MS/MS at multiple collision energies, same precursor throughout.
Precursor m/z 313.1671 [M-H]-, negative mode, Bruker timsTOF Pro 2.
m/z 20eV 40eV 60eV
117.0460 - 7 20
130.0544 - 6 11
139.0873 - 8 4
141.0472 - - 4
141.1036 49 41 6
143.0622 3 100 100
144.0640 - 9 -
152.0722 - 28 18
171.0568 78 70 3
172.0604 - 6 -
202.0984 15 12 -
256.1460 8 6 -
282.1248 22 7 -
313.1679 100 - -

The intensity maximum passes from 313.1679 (C17H21N4O2-) at low energy to 143.0622 (C9H7N2-) at high energy.
1. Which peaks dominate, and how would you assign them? 282.1248 C16H16N3O2-, 202.0984 C11H12N3O-, 171.0568 C10H7N2O-, 152.0722 C8H10NO2-, 143.0622 C9H7N2-, 141.1036 C7H13N2O-, 130.0544 C8H6N2-, 117.0460 C7H5N2-
2. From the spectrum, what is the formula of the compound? C17H22N4O2
3. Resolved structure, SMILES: CNC(=O)C1CCCCN1C(=O)CCc1nc2ccccc2[nH]1
